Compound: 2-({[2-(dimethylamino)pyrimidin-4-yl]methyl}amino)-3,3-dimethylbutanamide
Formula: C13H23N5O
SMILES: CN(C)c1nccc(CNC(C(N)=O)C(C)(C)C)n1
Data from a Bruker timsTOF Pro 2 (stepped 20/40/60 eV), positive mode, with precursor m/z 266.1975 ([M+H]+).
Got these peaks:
93.0451;4(C5H5N2+) 94.0533;6(C5H6N2+) 122.0719;6(C6H8N3+) 124.0876;5(C6H10N3+) 136.0877;6(C7H10N3+) 137.0946;19 151.0983;3(C7H11N4+) 152.1062;5 153.1140;5(C7H13N4+) 204.1504;2(C12H18N3+) 221.1770;100(C12H21N4+) 266.1985;28(C13H24N5O+)
